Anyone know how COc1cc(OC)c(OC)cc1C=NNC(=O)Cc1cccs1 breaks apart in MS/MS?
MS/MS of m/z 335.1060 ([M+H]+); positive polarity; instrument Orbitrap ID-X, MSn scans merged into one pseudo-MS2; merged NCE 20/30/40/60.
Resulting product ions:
MZ	int
335.1061	100
237.0870	9
211.1077	40
196.0969	8
194.0811	19
179.0576	18
167.0702	18
167.0274	7
164.0341	17
152.0466	8
150.0674	6
140.0164	7
109.0283	8
97.0105	25
81.0334	7
53.0385	6
